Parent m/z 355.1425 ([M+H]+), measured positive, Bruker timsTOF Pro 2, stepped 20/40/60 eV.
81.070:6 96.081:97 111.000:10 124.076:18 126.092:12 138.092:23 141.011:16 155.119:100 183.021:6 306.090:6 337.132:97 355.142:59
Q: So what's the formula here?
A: C17H23ClN2O4
Q: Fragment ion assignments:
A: 337.132 C17H22ClN2O3+; 155.119 C8H15N2O+; 138.092 C8H12NO+; 124.076 C7H10NO+; 96.081 C6H10N+
Q: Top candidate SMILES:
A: CNC(=O)CC1(O)CCCN(C(=O)CCOc2ccc(Cl)cc2)C1
